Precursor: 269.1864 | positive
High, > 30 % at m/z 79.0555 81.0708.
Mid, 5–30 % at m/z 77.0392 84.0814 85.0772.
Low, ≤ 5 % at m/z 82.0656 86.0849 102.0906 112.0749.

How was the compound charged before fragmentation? [M+H]+
Which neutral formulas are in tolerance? C7H24N8OS (-1.0 ppm), C14H24N2O3 (+1.6 ppm), C9H25ClN6O (+4.8 ppm), C8H25N6O2P (+5.5 ppm); 10 CHNOPSFCl formulas within 10 ppm
Predicted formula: C14H24N2O3
Peak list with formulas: 81.0708 C6H9+; 79.0555 C6H7+; 77.0392 C6H5+
Resolved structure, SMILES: CN(C)C1CN(C(=O)C2CCC(C(=O)OC)CC2)C1
Which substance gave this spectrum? methyl (1r,4r)-4-[3-(dimethylamino)azetidine-1-carbonyl]cyclohexane-1-carboxylate
MS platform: Bruker timsTOF Pro 2
Which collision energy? 60 eV
Collision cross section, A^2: 169.4
